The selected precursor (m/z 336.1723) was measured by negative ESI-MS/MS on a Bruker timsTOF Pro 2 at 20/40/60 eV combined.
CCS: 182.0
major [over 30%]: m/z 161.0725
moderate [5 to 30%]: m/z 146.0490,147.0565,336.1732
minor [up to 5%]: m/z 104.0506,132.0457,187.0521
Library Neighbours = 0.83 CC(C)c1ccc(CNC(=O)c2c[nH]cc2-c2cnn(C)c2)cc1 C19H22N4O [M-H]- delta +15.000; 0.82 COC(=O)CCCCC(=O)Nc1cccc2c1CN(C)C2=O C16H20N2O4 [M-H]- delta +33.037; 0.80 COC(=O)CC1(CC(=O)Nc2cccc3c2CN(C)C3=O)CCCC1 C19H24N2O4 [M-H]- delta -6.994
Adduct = [M-H]-
Neutral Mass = 337.1790
Formula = C20H23N3O2
Precursor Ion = C20H22N3O2-
Groups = amide, nitrile, benzene ring, pyridine
Smiles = Cc1cc(C)n(CC(=O)NC(c2ccccc2)C(C)C)c(=O)c1C#N
